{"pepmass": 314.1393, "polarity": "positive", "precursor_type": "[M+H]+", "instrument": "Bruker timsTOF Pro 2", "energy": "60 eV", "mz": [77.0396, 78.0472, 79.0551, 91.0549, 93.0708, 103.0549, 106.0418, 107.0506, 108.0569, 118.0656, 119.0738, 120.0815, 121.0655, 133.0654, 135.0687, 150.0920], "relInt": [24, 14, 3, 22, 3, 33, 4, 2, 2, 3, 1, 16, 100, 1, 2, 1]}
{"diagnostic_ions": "121.0655 = methoxybenzyl; 91.0549 = benzyl/tropylium; 77.0396 = phenyl", "formula": "C18H19NO4", "rdbe": "10", "groups": "carboxylic acid; amide; methoxy; benzene ring", "smiles": "COc1ccc(CC(=O)NCC(C(=O)O)c2ccccc2)cc1"}
